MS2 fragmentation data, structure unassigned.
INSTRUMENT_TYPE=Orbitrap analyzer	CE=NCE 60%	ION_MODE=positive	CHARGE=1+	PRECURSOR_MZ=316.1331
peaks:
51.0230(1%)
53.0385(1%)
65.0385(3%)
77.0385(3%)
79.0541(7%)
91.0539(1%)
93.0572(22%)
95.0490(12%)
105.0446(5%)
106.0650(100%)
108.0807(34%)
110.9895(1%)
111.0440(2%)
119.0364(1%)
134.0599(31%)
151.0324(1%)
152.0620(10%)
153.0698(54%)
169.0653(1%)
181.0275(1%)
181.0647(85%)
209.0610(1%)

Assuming [M+H]+, subtracting the adduct gives 316.1331 - 1.0073 = 315.1258 Da for the neutral.
The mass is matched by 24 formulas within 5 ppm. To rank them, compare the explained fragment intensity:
C11H15F2N7O2 +0.9 ppm, 99%
C21H17NO2 -0.3 ppm, 98%
C18H18FNO3 -4.0 ppm, 98%
C14H14FN7O +4.6 ppm, 98%
Coverage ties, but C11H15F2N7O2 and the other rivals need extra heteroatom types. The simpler C21H17NO2 is right (-0.3 ppm; RDBE 14).
Product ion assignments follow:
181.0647 C13H9O+, loss of C8H9NO
153.0698 C12H9+, loss of C9H9NO2
152.0620 C12H8+, loss of C9H10NO2
134.0599 C8H8NO+, loss of C13H10O
108.0807 C7H10N+, loss of C14H8O2
106.0650 C7H8N+, loss of C14H10O2
93.0572 C6H7N+, loss of C15H11O2
79.0541 C6H7+, loss of C15H11NO2
77.0385 C6H5+, loss of C15H13NO2; phenyl
Taken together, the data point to CN(C(=O)Cc1coc2ccc3ccccc3c12)c1ccccc1 (C21H17NO2).
